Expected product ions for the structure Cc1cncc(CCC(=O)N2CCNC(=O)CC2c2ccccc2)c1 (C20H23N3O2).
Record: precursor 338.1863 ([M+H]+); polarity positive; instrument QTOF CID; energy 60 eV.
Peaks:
77.039, 34;
79.054, 8;
86.060, 5;
87.055, 5;
91.054, 5;
92.049, 10;
93.070, 3;
102.047, 2;
103.055, 100;
105.070, 3;
106.066, 28;
107.072, 15;
118.066, 3;
120.081, 61;
131.050, 27;
147.092, 2;
148.076, 50
